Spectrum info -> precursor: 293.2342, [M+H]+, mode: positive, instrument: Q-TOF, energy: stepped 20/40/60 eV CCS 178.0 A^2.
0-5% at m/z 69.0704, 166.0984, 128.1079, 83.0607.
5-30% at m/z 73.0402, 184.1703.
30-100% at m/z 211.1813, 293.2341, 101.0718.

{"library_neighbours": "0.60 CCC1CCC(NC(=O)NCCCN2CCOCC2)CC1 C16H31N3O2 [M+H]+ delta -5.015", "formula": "C16H28N4O", "fragments": "211.1813 C12H23N2O+, 166.0984 C8H12N3O+, 101.0718 C4H9N2O+, 73.0402 C2H5N2O+, 69.0704 C5H9+", "name": "1-(1-cyclohexylethyl)-3-[3-(2-methyl-1H-imidazol-1-yl)propyl]urea", "smiles": "Cc1nccn1CCCNC(=O)NC(C)C1CCCCC1"}
